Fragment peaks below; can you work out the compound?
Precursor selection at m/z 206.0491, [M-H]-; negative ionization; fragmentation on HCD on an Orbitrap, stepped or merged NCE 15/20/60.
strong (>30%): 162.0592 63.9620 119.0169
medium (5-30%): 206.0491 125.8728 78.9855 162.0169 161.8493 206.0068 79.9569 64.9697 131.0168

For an [M-H]- ion, the uncharged species has mass 206.0491 + 1.0073 = 207.0564 Da.
5 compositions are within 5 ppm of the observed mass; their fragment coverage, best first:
C7H13NO4S -0.7 ppm, 88%
C5H7F2N5O2 -2.0 ppm, 52%
C6H11FN3O2P -4.4 ppm, 34%
Second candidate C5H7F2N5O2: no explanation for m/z 63.9620. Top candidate C7H13NO4S: O2S-.
In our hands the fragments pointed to C7H13NO4S: -0.7 ppm, RDBE 2.
With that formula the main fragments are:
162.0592 C6H12NO2S-, loss of carbon dioxide (CO2)
119.0169 C4H7O2S-, loss of C3H5NO2
79.9569 O3S-, loss of C7H12NO
78.9855 CH3O2S-, loss of C6H9NO2
63.9620 O2S-, loss of C7H12NO2
Parts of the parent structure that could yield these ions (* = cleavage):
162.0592 *CC1CS(=O)(=O)CCN1C
Pretty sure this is CN1CCS(=O)(=O)CC1CC(=O)O - formula checks out as C7H13NO4S.
